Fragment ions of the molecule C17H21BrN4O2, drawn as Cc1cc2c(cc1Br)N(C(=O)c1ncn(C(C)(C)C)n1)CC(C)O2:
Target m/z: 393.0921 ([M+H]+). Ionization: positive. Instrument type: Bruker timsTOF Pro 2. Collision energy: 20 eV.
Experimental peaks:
257.104 6 C13H13N4O2+
258.111 10 C13H14N4O2+
337.030 100 C13H14BrN4O2+
393.093 5 C17H22BrN4O2+
Ion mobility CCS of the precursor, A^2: 182.9
